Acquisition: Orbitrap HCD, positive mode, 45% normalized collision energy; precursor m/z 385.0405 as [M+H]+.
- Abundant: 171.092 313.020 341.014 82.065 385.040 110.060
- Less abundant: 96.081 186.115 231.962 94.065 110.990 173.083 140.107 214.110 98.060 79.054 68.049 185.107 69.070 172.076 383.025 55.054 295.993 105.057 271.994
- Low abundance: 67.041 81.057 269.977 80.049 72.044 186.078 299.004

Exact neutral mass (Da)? 384.0335
So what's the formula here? C15H17IN2O2
Q: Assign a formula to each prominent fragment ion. 341.014 C13H14IN2O+, 313.020 C12H14IN2+, 171.092 C11H11N2+
Can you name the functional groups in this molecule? lactam, benzene ring, morpholine
Canonical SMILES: O=C1C(N2CCOCC2)=CCCN1c1ccc(I)cc1
